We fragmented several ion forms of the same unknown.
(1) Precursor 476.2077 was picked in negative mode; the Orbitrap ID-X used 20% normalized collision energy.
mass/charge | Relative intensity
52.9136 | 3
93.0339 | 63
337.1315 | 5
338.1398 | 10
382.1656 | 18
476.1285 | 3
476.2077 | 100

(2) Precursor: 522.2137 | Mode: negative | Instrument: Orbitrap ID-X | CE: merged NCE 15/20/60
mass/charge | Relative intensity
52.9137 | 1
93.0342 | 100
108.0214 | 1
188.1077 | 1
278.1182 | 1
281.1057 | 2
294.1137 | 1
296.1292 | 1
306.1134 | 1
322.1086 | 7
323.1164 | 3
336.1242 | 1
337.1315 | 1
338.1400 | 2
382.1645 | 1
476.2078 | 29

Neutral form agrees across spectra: 477.2150 from 476.2077 as [M-H]-, 477.2155 from 522.2137 as [M+HCOO]-.
1. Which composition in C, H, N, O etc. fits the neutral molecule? C28H31NO6
2. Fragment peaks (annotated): from the [M+HCOO]- precursor, 476.2078 C28H30NO6-, 323.1164 C19H17NO4-, 322.1086 C19H16NO4-, 93.0342 C6H5O-
3. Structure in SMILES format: COc1ccc(C2C(C(=O)OCCOc3ccccc3)=C(C)NC3=C2C(=O)CC(C)(C)C3)cc1O
